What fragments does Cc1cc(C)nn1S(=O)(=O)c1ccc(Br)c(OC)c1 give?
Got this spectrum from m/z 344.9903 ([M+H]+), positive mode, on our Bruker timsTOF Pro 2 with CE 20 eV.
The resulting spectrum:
strong (>30%): 248.9218 [C7H6BrO3S+]
medium (5-30%): 184.9600 [C7H6BrO+] 200.9565 212.9664 344.9910 [C12H14BrN2O3S+]
CCS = 165.6
